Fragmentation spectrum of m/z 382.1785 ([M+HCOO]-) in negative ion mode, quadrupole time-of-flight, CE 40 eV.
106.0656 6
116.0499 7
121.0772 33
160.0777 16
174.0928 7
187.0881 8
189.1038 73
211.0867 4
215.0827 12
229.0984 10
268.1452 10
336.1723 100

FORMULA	C20H23N3O2
FRAGMENTS	336.1723 C20H22N3O2-; 268.1452 C16H18N3O-; 229.0984 C13H13N2O2-; 215.0827 C12H11N2O2-; 189.1038 C11H13N2O-; 187.0881 C11H11N2O-; 160.0777 C10H10NO-; 121.0772 C7H9N2-
RDBE	11
GROUPS	amide, aniline nitrogen, benzene ring
SMILES	Cc1ccccc1NCC(=O)NCc1cccc(NC(=O)C2CC2)c1
